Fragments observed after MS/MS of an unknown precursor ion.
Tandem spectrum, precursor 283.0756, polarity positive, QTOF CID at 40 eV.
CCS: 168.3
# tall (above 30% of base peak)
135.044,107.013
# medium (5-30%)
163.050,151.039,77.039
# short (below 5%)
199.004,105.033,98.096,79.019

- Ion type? [M+H]+
- Molecule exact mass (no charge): 282.0674
- Deduce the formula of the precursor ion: C12H15N2O4S+
- Major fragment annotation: 135.044 C8H7O2+; 107.013 C6H3O2+; 77.039 C6H5+
- Peak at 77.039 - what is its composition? C6H5+
- What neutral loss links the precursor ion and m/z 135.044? C4H8N2O2S
- Are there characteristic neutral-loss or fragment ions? 77.039 = phenyl
- what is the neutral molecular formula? C12H14N2O4S
- Note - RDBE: 7
- Does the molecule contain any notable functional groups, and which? nitrile; sulfonamide; benzene ring
- Structure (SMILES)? CN(CCC#N)S(=O)(=O)c1ccc2c(c1)OCCO2
- Compound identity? N-(2-cyanoethyl)-N-methyl-2,3-dihydro-1,4-benzodioxine-6-sulfonamide
